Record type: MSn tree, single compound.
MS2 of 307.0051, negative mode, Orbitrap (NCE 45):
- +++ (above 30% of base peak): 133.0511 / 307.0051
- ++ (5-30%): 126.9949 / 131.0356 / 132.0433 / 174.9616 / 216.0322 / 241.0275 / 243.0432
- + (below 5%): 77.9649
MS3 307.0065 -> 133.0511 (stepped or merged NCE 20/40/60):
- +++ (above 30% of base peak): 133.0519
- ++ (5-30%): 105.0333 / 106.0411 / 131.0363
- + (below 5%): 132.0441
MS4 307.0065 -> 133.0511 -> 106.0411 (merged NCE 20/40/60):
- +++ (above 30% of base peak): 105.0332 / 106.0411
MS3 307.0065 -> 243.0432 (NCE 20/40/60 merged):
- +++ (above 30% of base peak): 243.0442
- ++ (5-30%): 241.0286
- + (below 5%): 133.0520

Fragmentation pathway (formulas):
C12H8ClN4O2S- -(C6H3ClO2S)-> C6H5N4- -(CHN)-> C5H4N3-
{"adduct": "[M-H]-", "formula": "C12H9ClN4O2S", "smiles": "O=S(=O)(Nc1cccn2ncnc12)c1ccc(Cl)cc1", "name": "4-CHLORO-N-{[1,2,4]TRIAZOLO[1,5-A]PYRIDIN-8-YL}BENZENE-1-SULFONAMIDE"}
